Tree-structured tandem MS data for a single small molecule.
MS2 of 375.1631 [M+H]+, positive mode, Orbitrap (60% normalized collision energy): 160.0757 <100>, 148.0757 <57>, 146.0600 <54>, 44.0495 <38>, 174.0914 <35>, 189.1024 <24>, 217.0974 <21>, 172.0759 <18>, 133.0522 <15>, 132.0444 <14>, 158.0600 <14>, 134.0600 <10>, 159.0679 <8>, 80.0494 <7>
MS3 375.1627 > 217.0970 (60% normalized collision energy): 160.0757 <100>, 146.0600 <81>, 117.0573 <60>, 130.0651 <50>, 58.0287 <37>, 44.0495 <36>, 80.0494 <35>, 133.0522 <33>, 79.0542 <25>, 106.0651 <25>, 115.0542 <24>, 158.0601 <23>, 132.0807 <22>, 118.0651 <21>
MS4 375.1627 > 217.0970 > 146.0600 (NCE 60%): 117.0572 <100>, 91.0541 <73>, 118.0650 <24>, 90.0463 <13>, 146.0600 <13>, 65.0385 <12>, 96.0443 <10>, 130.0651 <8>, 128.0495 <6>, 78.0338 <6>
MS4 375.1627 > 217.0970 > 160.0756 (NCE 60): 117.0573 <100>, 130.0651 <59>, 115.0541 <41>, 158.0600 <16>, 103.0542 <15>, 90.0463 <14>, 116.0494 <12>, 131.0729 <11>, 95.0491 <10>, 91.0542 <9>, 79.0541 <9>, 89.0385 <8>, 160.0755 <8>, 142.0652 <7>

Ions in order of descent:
C19H21F2N4O2+ -(C7H8F2N2)-> C12H13N2O2+ -(C3H5NO)-> C9H8NO+
C19H21F2N4O2+ -(C7H8F2N2)-> C12H13N2O2+ -(C2H3NO)-> C10H10NO+
Question: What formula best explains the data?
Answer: C19H20F2N4O2
Question: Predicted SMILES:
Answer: CC(NC(=O)N1CC2CC(C1)c1cccc(=O)n1C2)c1c(F)cncc1F
